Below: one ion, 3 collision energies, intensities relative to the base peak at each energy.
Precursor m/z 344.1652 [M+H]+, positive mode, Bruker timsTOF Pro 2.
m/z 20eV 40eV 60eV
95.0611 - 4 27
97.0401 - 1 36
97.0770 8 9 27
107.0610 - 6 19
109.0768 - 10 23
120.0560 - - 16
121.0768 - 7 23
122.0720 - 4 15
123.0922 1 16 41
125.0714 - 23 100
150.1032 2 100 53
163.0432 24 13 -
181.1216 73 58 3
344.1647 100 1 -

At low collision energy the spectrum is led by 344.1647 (C15H26N3O4S+); at high energy, 125.0714 (C6H9N2O+) takes over.
Fragments: 163.0432 C6H11O3S+; 150.1032 C8H12N3+; 125.0714 C6H9N2O+; 123.0922 C7H11N2+; 122.0720 C6H8N3+; 121.0768 C7H9N2+; 120.0560 C6H6N3+; 109.0768 C6H9N2+
Formula: C15H25N3O4S
Smiles: CCn1cc(C2CN(S(=O)(=O)CC3CCOCC3)CCO2)cn1
